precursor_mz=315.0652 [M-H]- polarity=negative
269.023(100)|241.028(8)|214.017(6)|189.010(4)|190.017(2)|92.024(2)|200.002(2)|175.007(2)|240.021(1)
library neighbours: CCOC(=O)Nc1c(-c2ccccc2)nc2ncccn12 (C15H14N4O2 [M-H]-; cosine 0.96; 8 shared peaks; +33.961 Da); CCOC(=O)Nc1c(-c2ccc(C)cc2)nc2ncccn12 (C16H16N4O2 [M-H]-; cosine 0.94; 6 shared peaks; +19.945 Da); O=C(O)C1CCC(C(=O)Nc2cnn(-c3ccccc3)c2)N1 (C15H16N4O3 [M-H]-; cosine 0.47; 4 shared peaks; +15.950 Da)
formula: C15H13ClN4O2
precursor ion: C15H12ClN4O2-
fragments: 269.023 C13H6ClN4O-, 241.028 C12H6ClN4-
name: ethyl N-[2-(4-chlorophenyl)imidazo[1,2-a]pyrimidin-3-yl]carbamate
smiles: CCOC(=O)Nc1c(-c2ccc(Cl)cc2)nc2ncccn12
instrument: Bruker timsTOF Pro 2
collision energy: 40 eV
ccs: 182.4
